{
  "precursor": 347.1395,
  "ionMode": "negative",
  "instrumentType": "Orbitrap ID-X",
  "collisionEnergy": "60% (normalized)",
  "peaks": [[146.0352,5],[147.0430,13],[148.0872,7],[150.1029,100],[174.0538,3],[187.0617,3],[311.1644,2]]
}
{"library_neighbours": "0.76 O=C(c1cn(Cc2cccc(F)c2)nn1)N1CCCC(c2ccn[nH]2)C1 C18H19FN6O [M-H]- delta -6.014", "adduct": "[M+Cl]-", "formula": "C16H20N6O", "precursor_ion": "C16H20ClN6O-", "fragments": "187.0617 C9H7N4O-", "groups": "methoxy; tertiary amine; pyridine; piperidine; imidazole", "smiles": "C1CN(Cc2nc3nc(OC)ccc3[nH]2)CCC1c1ncc[nH]1"}
